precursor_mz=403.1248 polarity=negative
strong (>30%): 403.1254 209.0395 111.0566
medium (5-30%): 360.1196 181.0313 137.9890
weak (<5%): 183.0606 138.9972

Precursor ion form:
[M-H]-
What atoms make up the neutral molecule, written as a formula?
C19H21FN4O3S
Major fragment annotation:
360.1196 C18H19FN3O2S-, 137.9890 C5H2N2OS-, 111.0566 C5H7N2O-
Neutral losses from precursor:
CHNO (isocyanic acid) to 360.1196
Structure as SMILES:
CC(C)C(=O)Nc1nc(CC(=O)N2CCNC(=O)C2c2ccccc2F)cs1
MS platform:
Bruker timsTOF Pro 2
CE:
20/40/60 eV combined
Collision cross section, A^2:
197.8
